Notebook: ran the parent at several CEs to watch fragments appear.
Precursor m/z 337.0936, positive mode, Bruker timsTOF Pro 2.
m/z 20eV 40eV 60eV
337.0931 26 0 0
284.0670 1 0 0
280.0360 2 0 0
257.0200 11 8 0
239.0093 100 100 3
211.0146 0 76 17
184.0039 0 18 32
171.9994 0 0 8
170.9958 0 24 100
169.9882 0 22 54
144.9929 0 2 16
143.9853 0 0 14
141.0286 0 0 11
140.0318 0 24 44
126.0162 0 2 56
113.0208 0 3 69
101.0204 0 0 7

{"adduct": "[M+H]+", "fragments": "257.0200 C13H6FN2OS+; 239.0093 C10H5F2N2OS+; 211.0146 C9H5F2N2S+; 126.0162 C6H2F2N+; 113.0208 C6H3F2+", "formula": "C15H14F2N4OS", "smiles": "CCN(CCC#N)C(=O)c1csc(Nc2cc(F)cc(F)c2)n1"}
